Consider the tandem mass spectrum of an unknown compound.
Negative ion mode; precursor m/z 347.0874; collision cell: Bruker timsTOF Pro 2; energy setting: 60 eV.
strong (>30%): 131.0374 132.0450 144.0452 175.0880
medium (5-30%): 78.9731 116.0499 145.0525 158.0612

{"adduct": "[M-H]-", "formula": "C17H17FN2O3S", "smiles": "O=C1Cc2ccccc2N1CCNS(=O)(=O)Cc1cccc(F)c1"}
